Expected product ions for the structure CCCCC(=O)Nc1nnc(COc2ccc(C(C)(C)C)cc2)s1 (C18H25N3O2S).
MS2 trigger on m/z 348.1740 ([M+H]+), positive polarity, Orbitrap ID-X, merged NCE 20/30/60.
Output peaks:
43.0291/5
57.0699/20
58.9950/28
59.9903/7
85.0647/7
114.0120/100
115.0200/48
170.0747/7
198.0695/36
199.0773/3
208.0541/6
264.1165/82
292.1117/3
348.1740/48
